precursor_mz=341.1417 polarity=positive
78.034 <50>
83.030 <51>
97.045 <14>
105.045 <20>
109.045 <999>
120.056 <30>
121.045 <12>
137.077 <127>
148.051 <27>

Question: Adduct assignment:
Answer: [M+H]+
Question: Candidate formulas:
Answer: C11H22F5N2O2P (+1.5 ppm), C18H17FN4O2 (+2.6 ppm), C10H16N10O4 (-3.5 ppm), C13H23F2N2O4P (-5.7 ppm), C13H24O10 (-7.4 ppm); 61 CHNOPSFCl formulas within 10 ppm
Question: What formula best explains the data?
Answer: C18H17FN4O2
Question: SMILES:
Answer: CC(C)(C(=O)NCc1nc(-c2ccccn2)no1)c1cccc(F)c1
Question: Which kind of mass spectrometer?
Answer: Bruker timsTOF Pro 2
Question: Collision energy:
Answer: 60 eV
Question: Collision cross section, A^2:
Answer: 174.7
